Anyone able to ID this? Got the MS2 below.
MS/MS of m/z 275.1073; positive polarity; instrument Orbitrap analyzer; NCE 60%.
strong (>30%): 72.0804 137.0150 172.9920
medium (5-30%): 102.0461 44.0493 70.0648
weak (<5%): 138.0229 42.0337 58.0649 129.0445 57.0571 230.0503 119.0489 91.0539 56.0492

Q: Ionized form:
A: [M+H]+
Q: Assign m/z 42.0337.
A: C2H4N+
Q: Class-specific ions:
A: 58.0649 = dimethyliminium
Q: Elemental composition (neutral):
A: C13H20Cl2N2
Q: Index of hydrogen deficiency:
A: 4
Q: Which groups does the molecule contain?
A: tertiary amine, benzene ring, aryl chloride
Q: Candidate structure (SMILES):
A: CN(C)CCN(C)CCc1ccc(Cl)c(Cl)c1
